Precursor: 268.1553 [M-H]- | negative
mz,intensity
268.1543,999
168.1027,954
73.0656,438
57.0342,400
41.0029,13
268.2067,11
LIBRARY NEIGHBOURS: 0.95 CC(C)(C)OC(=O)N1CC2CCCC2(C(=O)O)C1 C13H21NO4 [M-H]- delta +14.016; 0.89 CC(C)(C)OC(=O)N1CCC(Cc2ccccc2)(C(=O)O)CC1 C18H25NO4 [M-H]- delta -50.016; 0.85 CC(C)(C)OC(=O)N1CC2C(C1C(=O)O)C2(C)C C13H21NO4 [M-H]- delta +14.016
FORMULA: C14H23NO4
FRAGMENTS: 168.1027 C9H14NO2-, 73.0656 C4H9O-, 57.0342 C3H5O-
SMILES: CC(C)(C)OC(=O)N1CC(C(=O)O)C2(CCCC2)C1
INSTRUMENT: Orbitrap ID-X, MSn scans merged into one pseudo-MS2
COLLISION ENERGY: NCE 20/40/45/60 merged
